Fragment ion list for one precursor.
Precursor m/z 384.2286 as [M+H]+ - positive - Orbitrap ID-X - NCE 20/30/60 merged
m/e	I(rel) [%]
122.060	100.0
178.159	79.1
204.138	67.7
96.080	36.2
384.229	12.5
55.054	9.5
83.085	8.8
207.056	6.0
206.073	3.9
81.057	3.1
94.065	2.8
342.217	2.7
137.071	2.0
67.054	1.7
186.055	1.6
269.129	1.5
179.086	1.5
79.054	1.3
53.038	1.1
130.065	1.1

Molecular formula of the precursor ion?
C22H30N3O3+
What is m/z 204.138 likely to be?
C13H18NO+
What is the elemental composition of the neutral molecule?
C22H29N3O3
Resolved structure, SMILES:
COc1cc(NC(=O)c2cc(C)n(C3CCCCC3)c2C)ccc1NC(C)=O
